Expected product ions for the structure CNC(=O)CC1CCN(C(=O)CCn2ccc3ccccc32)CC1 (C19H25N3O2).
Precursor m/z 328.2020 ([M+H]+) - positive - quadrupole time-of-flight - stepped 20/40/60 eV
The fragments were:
Small, 0-5%: 77.0388, 83.0494, 128.0500, 139.1239, 172.0760, 183.1135, 297.1589
Medium, 5-30%: 82.0654, 83.0861, 103.0548, 132.0814, 140.1077, 157.1343
Large, 30-100%: 126.0922, 130.0661, 211.1445, 328.2022
CCS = 173.2
